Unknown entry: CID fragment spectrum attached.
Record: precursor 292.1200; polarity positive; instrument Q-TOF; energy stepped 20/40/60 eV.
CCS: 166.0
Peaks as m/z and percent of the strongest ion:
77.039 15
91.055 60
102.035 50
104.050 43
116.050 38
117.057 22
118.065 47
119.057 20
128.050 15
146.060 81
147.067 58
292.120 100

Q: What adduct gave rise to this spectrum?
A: [M+H]+
Q: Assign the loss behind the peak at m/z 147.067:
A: C9H7NO
Q: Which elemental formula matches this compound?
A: C16H13N5O
Q: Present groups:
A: nitrile, benzene ring
Q: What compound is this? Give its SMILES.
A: N#Cc1cccc(OCCn2nnc(-c3ccccc3)n2)c1
Q: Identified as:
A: 3-[2-(5-phenyl-2H-1,2,3,4-tetrazol-2-yl)ethoxy]benzonitrile
